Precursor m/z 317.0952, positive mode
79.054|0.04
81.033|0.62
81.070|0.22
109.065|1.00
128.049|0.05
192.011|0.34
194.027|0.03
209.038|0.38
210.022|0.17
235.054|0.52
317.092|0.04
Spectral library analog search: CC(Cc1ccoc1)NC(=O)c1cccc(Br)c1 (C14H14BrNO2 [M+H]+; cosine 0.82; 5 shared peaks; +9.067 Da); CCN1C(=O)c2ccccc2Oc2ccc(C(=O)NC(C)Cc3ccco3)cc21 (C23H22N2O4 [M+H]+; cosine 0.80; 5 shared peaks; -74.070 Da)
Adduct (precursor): [M+H]+
Neutral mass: 316.0882
What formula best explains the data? C16H16N2O3S
Putative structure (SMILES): CC(Cc1ccoc1)NS(=O)(=O)c1cccc2cccnc12
Instrument: Orbitrap ID-X
CE: NCE 30
